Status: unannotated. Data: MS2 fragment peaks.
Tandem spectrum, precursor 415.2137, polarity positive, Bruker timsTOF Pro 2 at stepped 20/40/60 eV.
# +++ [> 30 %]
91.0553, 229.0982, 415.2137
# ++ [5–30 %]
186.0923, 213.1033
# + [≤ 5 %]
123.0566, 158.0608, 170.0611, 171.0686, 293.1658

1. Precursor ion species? [M+H]+
2. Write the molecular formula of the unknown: C25H26N4O2
3. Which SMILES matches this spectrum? Cc1nn(Cc2ccccc2)c(C)c1C(=O)N1CCC(c2nc3ccccc3o2)CC1
4. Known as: 2-[1-(1-benzyl-3,5-dimethyl-1H-pyrazole-4-carbonyl)piperidin-4-yl]-1,3-benzoxazole
